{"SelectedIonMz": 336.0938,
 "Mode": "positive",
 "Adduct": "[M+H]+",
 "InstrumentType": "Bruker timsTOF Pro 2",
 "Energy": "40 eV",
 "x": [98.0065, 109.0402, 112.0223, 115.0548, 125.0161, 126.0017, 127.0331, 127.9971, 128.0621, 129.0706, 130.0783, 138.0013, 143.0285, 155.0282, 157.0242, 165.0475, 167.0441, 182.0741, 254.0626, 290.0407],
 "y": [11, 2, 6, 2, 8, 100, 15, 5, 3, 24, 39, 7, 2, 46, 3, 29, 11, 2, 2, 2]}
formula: C16H18ClN3OS
smiles: NCCc1nc(C(=O)N2CCCC2c2ccccc2Cl)cs1
